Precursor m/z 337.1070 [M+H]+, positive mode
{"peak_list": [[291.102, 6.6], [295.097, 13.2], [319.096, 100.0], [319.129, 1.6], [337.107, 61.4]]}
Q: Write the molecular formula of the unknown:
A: C20H16O5
Q: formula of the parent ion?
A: C20H17O5+
Q: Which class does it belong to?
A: Angucyclines
Q: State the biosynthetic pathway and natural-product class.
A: Polyketides; Polycyclic aromatic polyketides; Angucyclines
Q: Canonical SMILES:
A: COc1cccc2c1C(=O)c1ccc3c(c1C2=O)C(=O)CC(C)(O)C3
Q: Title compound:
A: 8-O-methyltetrangomycin
Q: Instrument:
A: Orbitrap ID-X
Q: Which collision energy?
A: NCE 20
